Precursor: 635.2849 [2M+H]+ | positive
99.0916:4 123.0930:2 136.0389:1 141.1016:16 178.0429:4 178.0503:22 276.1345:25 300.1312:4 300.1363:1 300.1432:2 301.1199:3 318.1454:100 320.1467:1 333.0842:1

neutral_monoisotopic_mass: 317.1376
Formula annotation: C16H19N3O4
Note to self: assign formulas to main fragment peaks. 318.1454 C16H20N3O4+, 276.1345 C14H18N3O3+, 178.0503 C9H8NO3+, 141.1016 C7H13N2O+, 99.0916 C5H11N2+
Translate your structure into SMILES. CC(=O)Nc1ccc(O)c(C(=O)N2C3CCC2CC(=O)NC3)c1
Which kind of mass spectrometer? Bruker timsTOF Pro 2
CE: 20/40/60 eV combined
Collision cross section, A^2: 230.2
